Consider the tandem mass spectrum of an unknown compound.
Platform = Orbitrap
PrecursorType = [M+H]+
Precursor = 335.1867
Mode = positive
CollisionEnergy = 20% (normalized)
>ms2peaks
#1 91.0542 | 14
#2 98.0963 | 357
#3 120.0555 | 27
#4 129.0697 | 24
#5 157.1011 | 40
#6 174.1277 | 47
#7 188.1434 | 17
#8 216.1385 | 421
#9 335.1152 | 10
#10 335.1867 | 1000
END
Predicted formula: C20H22N4O. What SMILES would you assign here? O=C(Cn1nnc2ccccc21)N1CCCCCC1c1ccccc1.
